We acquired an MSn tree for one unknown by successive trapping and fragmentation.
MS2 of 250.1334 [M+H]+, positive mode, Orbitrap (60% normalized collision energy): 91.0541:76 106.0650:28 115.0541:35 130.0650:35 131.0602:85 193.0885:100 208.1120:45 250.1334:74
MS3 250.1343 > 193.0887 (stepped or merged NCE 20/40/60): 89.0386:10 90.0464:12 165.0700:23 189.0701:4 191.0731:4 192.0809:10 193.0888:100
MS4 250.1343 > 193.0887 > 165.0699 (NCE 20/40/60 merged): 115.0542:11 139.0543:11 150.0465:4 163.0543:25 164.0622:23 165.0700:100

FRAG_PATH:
C16H16N3+ -(C2H5N2)-> C14H11N+ -(CH2N)-> C13H9+
Q: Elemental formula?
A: C16H15N3
Q: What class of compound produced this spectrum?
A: Benzazepines / Dibenzazepines
Q: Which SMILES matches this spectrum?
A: c12ccccc1Cc1ccccc1N1C(N)=NCC21
Q: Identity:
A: epinastine
